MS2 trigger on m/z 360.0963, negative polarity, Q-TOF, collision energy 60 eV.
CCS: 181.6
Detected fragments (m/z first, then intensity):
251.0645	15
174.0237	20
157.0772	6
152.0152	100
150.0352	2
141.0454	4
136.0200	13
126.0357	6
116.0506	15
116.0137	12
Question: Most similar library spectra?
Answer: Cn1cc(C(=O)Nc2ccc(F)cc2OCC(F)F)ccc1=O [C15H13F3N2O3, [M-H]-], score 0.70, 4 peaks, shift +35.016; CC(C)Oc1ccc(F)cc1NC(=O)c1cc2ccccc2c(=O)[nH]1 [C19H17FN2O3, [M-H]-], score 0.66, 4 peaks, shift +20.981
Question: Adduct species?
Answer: [M-H]-
Question: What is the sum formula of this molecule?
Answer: C18H14F3N3O2
Question: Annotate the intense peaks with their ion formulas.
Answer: 251.0645 C12H9F2N2O2-, 152.0152 C7H3FNO2-, 136.0200 C7H3FNO-, 126.0357 C6H5FNO-, 116.0137 C7H2NO-
Question: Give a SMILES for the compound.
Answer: c1ccc(-n2cc(C(=O)Nc3ccc(F)cc3OC(F)F)c(C)n2)cc1
